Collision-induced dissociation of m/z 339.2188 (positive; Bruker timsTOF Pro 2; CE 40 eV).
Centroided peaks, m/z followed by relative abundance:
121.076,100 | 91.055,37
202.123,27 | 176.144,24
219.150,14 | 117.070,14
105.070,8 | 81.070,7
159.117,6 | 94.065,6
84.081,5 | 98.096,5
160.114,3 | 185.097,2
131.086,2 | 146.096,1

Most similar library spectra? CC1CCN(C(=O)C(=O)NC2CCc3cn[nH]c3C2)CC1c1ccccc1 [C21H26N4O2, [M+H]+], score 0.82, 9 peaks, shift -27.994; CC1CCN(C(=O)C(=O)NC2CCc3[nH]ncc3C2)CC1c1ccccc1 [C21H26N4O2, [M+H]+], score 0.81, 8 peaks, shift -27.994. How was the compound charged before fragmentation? [M+H]+. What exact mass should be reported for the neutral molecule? 338.2107. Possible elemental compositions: C20H26N4O (+2.5 ppm), C16H34O5S (-3.5 ppm), C20H34S2 (+3.9 ppm), C14H31ClN4O3 (+9.0 ppm); 24 CHNOPSFCl formulas within 10 ppm. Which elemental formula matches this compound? C20H26N4O. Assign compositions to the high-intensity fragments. 219.150 C13H19N2O+; 202.123 C13H16NO+; 176.144 C12H18N+; 121.076 C7H9N2+; 91.055 C7H7+. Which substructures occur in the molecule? urea, benzene ring, piperidine, pyrazole. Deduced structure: c1(C2(C)CCCN(C(=O)NC3CCCc4cn[nH]c43)C2)ccccc1. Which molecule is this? 3-methyl-3-phenyl-N-(4,5,6,7-tetrahydro-1H-indazol-7-yl)piperidine-1-carboxamide.
